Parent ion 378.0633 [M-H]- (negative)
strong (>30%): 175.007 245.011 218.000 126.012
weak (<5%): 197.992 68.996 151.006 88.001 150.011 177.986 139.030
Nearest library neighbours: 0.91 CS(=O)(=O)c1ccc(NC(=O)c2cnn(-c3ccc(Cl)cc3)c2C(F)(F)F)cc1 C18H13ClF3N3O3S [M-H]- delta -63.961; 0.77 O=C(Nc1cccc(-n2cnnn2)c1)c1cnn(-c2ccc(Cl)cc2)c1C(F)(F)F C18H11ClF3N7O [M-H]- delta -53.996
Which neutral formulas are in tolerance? C18H13ClF3N3O (+1.7 ppm), C13H20Cl2N5O2P (-6.8 ppm), C14H22NO5PS2 (+7.6 ppm); 150 CHNOPSFCl formulas within 10 ppm
Which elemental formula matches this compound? C18H13ClF3N3O
Ion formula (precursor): C18H12ClF3N3O-
Give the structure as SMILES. FC(F)(F)c1c(C(=O)Nc2ccccc2C)cnn1-c1ccc(Cl)cc1
Which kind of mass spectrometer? Bruker timsTOF Pro 2
Energy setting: 40 eV
CCS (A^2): 189.0
